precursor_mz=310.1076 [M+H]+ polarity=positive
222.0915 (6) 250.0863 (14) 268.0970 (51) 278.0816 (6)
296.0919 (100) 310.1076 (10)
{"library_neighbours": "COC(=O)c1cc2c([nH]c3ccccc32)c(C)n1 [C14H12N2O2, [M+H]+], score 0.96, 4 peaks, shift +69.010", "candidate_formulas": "C10H17ClFN5O3 (-0.2 ppm), C18H15NO4 (+0.7 ppm), C13H24ClNOS2 (+5.0 ppm); 22 CHNOPSFCl formulas within 5 ppm", "formula": "C18H15NO4", "smiles": "COC(=O)c1nc(C)c2cc(Oc3ccccc3)ccc2c1O", "instrument": "Orbitrap ID-X", "collision_energy": "30% (normalized)"}
